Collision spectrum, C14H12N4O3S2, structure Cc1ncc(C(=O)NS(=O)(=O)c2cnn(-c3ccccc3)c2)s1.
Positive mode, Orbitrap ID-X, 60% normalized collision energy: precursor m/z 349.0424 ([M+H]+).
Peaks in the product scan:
{"peak_list": [[125.016,1000],[145.076,154],[83.990,57],[118.065,48],[74.990,25],[99.985,24],[144.011,20]]}
